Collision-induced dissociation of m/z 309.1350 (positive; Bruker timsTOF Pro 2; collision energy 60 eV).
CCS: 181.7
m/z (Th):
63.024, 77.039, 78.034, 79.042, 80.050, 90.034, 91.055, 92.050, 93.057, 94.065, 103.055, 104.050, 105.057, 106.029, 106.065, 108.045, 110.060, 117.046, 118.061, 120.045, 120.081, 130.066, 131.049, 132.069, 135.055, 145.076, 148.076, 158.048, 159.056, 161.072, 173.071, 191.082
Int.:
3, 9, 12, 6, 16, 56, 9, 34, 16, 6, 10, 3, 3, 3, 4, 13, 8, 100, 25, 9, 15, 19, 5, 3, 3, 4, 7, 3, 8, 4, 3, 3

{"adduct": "[M+H]+", "neutral_mass": "308.1273", "formula": "C17H16N4O2", "smiles": "Cc1nc(C(=O)NC2CCOC2c2cccnc2)ccc1C#N"}
